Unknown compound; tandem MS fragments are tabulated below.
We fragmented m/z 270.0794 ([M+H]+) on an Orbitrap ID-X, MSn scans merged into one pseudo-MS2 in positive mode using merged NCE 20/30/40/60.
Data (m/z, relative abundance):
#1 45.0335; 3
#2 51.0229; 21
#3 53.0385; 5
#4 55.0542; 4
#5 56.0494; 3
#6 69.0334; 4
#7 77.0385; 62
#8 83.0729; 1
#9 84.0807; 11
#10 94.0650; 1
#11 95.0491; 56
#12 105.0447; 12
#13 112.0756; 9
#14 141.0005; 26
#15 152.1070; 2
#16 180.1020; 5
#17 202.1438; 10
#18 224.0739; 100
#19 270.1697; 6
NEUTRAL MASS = 269.0722
PRECURSOR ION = C12H16NO4S+
FRAGMENTS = 224.0739 C11H14NO2S+; 141.0005 C6H5O2S+; 95.0491 C6H7O+; 77.0385 C6H5+; 51.0229 C4H3+
NEUTRAL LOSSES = CH2O2 (formic acid (or H2O + CO)) to 224.0739
DIAGNOSTIC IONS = 84.0807 = tetrahydropyridinium (piperidine type), 77.0385 = phenyl
FORMULA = C12H15NO4S
RDBE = 6
GROUPS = carboxylic acid, sulfonamide, benzene ring, piperidine
SMILES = O=C(O)C1CCCCN1S(=O)(=O)c1ccccc1
